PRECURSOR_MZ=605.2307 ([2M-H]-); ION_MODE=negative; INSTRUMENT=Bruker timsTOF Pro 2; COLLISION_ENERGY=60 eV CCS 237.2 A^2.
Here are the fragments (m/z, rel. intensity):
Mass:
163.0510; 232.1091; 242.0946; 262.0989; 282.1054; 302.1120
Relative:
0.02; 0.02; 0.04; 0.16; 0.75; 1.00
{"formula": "C13H16F3N3O2", "precursor_ion": "C26H31F6N6O4-", "fragments": "302.1120 C13H15F3N3O2-", "smiles": "O=C(c1cncc(O)c1)N1CCCN(CC(F)(F)F)CC1"}
